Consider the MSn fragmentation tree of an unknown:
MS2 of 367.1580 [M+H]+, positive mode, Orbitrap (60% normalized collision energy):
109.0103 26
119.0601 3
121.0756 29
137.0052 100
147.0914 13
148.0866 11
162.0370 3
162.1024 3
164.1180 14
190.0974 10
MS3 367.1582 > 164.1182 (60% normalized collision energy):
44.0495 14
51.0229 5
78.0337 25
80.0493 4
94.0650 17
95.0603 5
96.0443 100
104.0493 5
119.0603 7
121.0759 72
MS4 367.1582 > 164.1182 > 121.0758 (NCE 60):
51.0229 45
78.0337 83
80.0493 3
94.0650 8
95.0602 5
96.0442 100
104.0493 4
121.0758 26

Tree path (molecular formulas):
C20H23N4OS+ -(C11H9NOS)-> C9H14N3+ -(C2H5N)-> C7H9N2+
Formula: C20H22N4OS
Smiles: O=C(CC(c1cccs1)n1cccc1)N1CCN(c2ccccn2)CC1
